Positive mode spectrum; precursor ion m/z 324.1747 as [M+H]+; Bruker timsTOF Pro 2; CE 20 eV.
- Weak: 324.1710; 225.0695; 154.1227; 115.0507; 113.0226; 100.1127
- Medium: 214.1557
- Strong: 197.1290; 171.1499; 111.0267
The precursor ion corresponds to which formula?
C16H26N3O2S+
If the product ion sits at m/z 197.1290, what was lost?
C6H9NS
Which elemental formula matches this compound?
C16H25N3O2S
Note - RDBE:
6
Suggested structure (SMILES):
Cc1ccc(CNC(=O)NCCC(=O)NC2CCCCC2)s1
